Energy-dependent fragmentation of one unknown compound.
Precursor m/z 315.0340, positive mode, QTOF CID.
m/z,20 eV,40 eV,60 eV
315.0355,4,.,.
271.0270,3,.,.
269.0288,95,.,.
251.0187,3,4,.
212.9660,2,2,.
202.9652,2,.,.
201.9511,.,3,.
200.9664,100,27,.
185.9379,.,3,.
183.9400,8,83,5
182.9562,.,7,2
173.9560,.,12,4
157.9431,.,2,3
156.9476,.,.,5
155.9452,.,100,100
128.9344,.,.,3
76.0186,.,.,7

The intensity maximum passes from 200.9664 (C6H6BrN2O+) at low energy to 155.9452 (C5H3BrN+) at high energy.
Adduct: [M+H]+
Fragments: 269.0288 C11H14BrN2O+, 200.9664 C6H6BrN2O+, 183.9400 C6H3BrNO+, 155.9452 C5H3BrN+
Formula: C12H15BrN2O3
Smiles: CCC(C)C(NC(=O)c1ccc(Br)cn1)C(=O)O
